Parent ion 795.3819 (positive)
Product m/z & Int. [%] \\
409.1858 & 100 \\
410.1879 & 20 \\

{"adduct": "[2M+Na]+", "formula": "C20H26N4O4", "precursor_ion": "C40H52N8NaO8+", "instrument": "Bruker timsTOF Pro 2", "collision_energy": "20 eV", "ccs": "282.2"}
